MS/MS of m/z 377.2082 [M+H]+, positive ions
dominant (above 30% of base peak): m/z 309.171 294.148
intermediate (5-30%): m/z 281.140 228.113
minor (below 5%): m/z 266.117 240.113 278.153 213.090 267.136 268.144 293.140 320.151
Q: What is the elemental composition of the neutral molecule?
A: C21H24N6O
Q: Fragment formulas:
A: 309.171 C18H21N4O+, 294.148 C17H18N4O+, 281.140 C16H17N4O+, 266.117 C15H14N4O+, 240.113 C14H14N3O+
Q: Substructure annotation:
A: methoxy; benzene ring; imidazole; pyrazole; pyrimidine
Q: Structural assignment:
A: c1cncn1CCCNc1cc(C)nc2c(-c3ccccc3OC)c(C)nn12
Q: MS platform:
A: Orbitrap ID-X
Q: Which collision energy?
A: NCE 45
